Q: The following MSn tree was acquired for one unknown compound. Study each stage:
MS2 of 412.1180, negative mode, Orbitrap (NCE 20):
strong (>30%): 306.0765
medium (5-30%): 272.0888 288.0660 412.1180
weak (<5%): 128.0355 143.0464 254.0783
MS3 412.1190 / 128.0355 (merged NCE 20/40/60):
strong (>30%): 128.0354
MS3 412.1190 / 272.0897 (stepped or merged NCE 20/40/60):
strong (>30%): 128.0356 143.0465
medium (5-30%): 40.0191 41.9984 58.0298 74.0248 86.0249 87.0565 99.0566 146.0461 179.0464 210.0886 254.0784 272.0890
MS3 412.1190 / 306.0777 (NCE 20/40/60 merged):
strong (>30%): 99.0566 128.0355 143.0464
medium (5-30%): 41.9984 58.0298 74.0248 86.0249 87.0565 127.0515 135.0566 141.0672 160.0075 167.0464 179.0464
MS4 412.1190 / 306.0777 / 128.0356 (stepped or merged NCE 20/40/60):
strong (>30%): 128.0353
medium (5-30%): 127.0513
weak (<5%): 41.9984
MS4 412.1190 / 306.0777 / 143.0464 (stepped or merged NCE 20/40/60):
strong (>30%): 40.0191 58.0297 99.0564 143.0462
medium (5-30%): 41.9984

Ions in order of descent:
C17H22N3O7S-, minus C12H16N2O4S gives C5H6NO3-
C17H22N3O7S-, minus C7H8OS gives C10H14N3O6-
C17H22N3O7S-, minus C7H6O gives C10H16N3O6S-, minus C5H10N2O3S gives C5H6NO3-
C17H22N3O7S-, minus C7H6O gives C10H16N3O6S-, minus C5H9NO3S gives C5H7N2O3-
1. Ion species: [M-H]-
2. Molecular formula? C17H23N3O7S
3. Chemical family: Organic acids and derivatives > Carboxylic acids and derivatives
4. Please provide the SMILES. NC(CCC(=O)NC(CSCc1ccc(O)cc1)C(=O)NCC(=O)O)C(=O)O
5. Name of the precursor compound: S-(4-Hydroxybenzyl)glutathione
